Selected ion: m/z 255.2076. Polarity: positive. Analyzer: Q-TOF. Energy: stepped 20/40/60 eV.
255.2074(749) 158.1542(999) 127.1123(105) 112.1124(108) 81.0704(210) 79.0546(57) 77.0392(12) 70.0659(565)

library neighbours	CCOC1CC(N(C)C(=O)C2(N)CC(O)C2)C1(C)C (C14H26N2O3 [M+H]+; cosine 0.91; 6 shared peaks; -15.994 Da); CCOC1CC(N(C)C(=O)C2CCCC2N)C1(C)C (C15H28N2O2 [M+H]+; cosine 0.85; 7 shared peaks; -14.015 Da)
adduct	[M+H]+
neutral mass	254.1994
formula	C14H26N2O2
smiles	CCOC1CC(N(C)C(=O)C2CCCN2)C1(C)C
